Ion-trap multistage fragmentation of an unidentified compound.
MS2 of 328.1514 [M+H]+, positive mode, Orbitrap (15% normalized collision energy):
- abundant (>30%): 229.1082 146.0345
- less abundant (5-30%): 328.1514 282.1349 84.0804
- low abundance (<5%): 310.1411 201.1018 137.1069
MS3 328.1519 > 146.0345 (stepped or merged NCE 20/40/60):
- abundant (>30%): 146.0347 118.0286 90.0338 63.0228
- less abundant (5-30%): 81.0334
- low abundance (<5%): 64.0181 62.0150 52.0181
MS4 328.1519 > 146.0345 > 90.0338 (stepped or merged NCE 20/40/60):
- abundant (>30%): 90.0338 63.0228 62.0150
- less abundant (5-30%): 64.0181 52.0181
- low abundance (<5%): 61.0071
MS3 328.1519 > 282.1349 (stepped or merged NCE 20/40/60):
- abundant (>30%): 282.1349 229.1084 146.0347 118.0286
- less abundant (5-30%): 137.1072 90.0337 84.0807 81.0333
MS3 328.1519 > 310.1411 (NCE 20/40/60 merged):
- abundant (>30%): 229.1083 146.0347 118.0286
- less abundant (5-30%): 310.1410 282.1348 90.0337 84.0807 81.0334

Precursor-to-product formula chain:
C15H18N7O2+ -(C8H14N4O)-> C7H4N3O+ -(CN2O)-> C6H4N+
C15H18N7O2+ -(H2N2O)-> C15H16N5O+
C15H18N7O2+ -(H2O)-> C15H16N7O+
formula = C15H17N7O2
smiles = O=C(c1ccc2n[nH]nc2c1)N1CCCC(n2cc(CO)nn2)C1
